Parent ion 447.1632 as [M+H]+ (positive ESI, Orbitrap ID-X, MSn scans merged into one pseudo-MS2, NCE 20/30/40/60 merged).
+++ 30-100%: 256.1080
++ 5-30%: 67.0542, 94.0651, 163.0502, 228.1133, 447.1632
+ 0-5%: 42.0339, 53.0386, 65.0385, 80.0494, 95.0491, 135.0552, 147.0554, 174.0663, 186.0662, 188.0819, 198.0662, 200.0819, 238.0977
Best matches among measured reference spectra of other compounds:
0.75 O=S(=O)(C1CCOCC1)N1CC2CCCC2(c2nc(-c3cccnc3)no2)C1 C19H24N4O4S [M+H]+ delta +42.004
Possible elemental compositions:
C17H31ClO11 (+1.0 ppm), C22H21F3N4O3 (-1.5 ppm), C19H27F5O4S (+2.0 ppm), C14H23ClF4N8O2 (-2.1 ppm); 123 CHNOPSFCl formulas within 5 ppm
Provide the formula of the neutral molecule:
C22H21F3N4O3
Which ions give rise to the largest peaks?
256.1080 C14H14N3O2+; 228.1133 C13H14N3O+; 94.0651 C6H8N+; 67.0542 C5H7+; 53.0386 C4H5+
Give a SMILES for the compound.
COc1ccc(C(F)(F)F)cc1NC(=O)C1CCCN(c2ccc(-c3ccco3)nn2)C1
